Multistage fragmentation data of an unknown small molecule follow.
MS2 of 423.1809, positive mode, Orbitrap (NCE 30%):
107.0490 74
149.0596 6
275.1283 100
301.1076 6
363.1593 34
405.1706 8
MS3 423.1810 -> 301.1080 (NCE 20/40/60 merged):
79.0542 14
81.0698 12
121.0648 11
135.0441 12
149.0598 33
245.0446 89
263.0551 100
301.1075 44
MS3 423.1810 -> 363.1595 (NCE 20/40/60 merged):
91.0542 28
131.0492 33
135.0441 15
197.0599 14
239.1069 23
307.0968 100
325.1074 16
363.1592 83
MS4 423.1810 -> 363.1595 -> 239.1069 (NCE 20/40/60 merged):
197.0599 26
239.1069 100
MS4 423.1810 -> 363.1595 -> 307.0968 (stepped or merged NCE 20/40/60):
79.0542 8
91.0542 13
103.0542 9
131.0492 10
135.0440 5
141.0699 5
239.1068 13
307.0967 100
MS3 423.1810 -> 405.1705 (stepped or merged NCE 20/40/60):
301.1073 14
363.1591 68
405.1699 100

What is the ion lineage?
C25H27O6+ -(C8H10O)-> C17H17O5+
C25H27O6+ -(C2H4O2)-> C23H23O4+ -(C7H8O2)-> C16H15O2+
C25H27O6+ -(C2H4O2)-> C23H23O4+ -(C4H8)-> C19H15O4+
C25H27O6+ -(H2O)-> C25H25O5+
Q: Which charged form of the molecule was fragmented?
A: [M+H]+
Q: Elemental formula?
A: C25H26O6
Q: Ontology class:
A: 1-benzopyrans
Q: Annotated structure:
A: CC1Oc2c(c(O)c3c(c2C(CC(=O)O)c2ccccc2)OC(C)(C)C=C3)C(=O)C1C
Q: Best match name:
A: 3-[(7S,8S)-5-hydroxy-2,2,7,8-tetramethyl-6-oxo-7,8-dihydropyrano[3,2-g]chromen-10-yl]-3-phenylpropanoic acid
Q: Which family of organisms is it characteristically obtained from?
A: Calophyllaceae
